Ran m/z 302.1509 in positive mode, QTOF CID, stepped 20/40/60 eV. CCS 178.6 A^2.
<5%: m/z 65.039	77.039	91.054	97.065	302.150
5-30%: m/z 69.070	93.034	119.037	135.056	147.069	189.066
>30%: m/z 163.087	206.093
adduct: [M+H]+
fragments: 206.093 C10H12N3O2+; 189.066 C10H9N2O2+; 163.087 C9H11N2O+; 135.056 C7H7N2O+; 93.034 C6H5O+; 69.070 C5H9+
formula: C16H19N3O3
groups: amide, benzene ring
smiles: CCOc1ccc(-c2nnc(NC(=O)C3CCCC3)o2)cc1
name: N-[5-(4-ethoxyphenyl)-1,3,4-oxadiazol-2-yl]cyclopentanecarboxamide
